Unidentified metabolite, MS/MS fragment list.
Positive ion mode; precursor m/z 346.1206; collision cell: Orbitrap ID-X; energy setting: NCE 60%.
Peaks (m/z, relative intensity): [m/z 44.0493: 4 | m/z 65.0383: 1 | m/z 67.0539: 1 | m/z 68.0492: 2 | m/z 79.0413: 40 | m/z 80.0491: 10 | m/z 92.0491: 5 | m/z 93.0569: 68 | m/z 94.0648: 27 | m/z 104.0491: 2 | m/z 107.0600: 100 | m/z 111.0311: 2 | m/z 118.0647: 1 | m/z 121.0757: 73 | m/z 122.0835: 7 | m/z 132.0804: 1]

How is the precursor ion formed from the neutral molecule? [M+H]+
Composition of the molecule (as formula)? C17H19N3O3S
Tentative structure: CN(Cc1cccnc1)S(=O)(=O)c1ccc2c(c1)CCCC(=O)N2
